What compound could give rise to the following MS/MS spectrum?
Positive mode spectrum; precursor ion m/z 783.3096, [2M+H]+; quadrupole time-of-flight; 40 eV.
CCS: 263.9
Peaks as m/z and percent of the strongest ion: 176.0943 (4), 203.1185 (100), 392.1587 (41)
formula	C20H20F3N3O2
smiles	CC(Nc1ccc(N2CCCC2=O)cc1)C(=O)Nc1ccccc1C(F)(F)F
